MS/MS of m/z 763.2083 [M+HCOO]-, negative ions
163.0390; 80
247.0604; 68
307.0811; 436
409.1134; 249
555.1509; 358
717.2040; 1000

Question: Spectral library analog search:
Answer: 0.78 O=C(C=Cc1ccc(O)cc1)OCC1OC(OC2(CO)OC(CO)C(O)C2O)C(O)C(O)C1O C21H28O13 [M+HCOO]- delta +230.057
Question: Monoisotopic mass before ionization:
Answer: 718.2109
Question: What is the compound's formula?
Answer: C34H38O17
Question: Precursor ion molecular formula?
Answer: C35H39O19-
Question: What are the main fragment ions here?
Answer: 717.2040 C34H37O17-, 555.1509 C28H27O12-, 409.1134 C19H21O10-, 307.0811 C15H15O7-, 247.0604 C13H11O5-, 163.0390 C9H7O3-
Question: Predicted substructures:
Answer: ester; phenol; alcohol; methoxy; glycoside; benzene ring
Question: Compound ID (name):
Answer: Aloenin B
Question: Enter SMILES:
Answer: COc1cc(-c2c(C)cc(OC3OC(CO)C(O)C(O)C3O)cc2OC2OC(CO)C(O)C(O)C2OC(=O)C=Cc2ccc(O)cc2)oc(=O)c1
Question: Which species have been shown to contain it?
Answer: Aloe vera, Aloe ferox, Aloe castellorum and others
Question: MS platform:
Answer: Orbitrap ID-X
Question: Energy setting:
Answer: 15% (normalized)
